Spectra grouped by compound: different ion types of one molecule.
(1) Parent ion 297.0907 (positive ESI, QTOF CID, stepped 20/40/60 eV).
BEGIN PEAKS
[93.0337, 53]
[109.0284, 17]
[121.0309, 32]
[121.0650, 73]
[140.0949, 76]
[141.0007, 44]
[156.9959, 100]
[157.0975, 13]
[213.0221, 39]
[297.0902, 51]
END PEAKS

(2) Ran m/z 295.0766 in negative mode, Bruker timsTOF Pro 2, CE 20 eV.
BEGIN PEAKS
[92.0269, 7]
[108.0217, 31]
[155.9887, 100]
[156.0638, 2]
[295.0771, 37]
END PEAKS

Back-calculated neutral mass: 296.0834 from 297.0907 as [M+H]+; 296.0839 from 295.0766 as [M-H]-.
Formula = C13H16N2O4S
Fragments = from the [M-H]- precursor, 155.9887 C6H4O3S-, 92.0269 C6H4O-
Smiles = CC(C)c1noc(C(C)S(=O)(=O)c2ccc(O)cc2)n1
